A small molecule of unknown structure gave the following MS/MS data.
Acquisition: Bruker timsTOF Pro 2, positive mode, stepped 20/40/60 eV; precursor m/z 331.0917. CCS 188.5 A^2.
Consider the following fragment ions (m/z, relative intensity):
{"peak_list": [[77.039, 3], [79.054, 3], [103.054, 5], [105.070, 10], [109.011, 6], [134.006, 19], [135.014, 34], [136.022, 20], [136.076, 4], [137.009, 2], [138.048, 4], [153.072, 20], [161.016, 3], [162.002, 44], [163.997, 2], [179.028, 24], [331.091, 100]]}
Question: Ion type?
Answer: [M+H]+
Question: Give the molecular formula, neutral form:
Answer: C17H15FN2O2S
Question: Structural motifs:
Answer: amide; methoxy; benzene ring; thiazole
Question: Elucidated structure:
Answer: c1(C(=O)NC(CF)c2cccc(OC)c2)ccc2ncsc2c1
